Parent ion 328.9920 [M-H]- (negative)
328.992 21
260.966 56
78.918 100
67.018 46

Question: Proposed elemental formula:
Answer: C15H11BrN2O2
Question: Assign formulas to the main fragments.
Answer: 260.966 C11H6BrN2O-, 78.918 Br-, 67.018 C4H3O-
Question: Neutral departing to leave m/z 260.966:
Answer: C4H4O
Question: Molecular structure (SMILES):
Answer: Cc1cc(NC(=O)c2ccco2)c2cc(Br)ccc2n1
Question: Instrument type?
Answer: Orbitrap ID-X
Question: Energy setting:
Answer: NCE 45
